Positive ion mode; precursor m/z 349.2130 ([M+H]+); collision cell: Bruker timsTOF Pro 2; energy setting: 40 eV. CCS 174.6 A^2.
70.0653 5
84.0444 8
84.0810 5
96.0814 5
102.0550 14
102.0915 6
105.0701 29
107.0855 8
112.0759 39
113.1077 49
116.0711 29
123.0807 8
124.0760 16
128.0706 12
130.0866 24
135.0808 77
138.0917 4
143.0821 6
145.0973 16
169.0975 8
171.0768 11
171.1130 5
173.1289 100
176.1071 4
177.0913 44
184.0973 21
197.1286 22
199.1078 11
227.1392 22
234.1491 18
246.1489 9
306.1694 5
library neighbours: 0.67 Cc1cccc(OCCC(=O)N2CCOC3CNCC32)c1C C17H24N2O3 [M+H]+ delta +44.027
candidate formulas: C20H24N6 (-1.5 ppm), C19H28N2O4 (+2.3 ppm), C19H29ClN4 (-6.8 ppm); 30 CHNOPSFCl formulas within 10 ppm
formula: C19H28N2O4
groups: ester, amide, methoxy, tertiary amine, benzene ring
smiles: COC(=O)CN1CCCN(C(=O)CCOc2cccc(C)c2C)CC1
